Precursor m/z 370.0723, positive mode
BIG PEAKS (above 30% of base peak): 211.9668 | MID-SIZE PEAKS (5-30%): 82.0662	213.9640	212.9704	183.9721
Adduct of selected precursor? [M+H]+
Exact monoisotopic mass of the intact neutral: 369.0647
What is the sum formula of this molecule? C16H17Cl2N3O3
What's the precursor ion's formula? C16H18Cl2N3O3+
Please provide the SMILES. c1(-c2c(Cl)cccc2Cl)noc(C)c1C(=O)NCC1CNCC1O
Which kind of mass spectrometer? Bruker timsTOF Pro 2
Collision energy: 40 eV
CCS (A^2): 183.2
